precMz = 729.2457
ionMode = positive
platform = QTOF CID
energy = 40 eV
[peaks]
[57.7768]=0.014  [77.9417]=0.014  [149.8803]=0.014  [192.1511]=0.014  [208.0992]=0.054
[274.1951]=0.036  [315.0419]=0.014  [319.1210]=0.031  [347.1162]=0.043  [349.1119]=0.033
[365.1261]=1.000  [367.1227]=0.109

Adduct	[2M+H]+
Formula	C18H21ClN2O4
Fragments	365.1261 C18H22ClN2O4+; 347.1162 C18H20ClN2O3+; 319.1210 C17H20ClN2O2+
Smiles	O=C(O)C1CCC(NC(=O)C2CC(=O)N(c3ccccc3Cl)C2)CC1
Name	4-[1-(2-chlorophenyl)-5-oxopyrrolidine-3-amido]cyclohexane-1-carboxylic acid
